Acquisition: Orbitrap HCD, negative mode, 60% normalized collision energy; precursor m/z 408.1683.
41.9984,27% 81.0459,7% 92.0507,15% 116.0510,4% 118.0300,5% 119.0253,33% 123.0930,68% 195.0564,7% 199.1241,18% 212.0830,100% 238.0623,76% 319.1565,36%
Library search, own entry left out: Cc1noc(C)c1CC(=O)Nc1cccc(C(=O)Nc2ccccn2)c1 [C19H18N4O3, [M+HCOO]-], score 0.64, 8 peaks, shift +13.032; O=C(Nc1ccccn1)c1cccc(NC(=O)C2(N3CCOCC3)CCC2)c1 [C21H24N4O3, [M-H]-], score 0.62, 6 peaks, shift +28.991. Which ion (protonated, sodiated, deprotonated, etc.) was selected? [M+HCOO]-. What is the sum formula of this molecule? C20H21N5O2. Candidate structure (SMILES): CC(C)(C)c1cc(C(=O)Nc2cccc(C(=O)Nc3ccncc3)c2)n[nH]1.
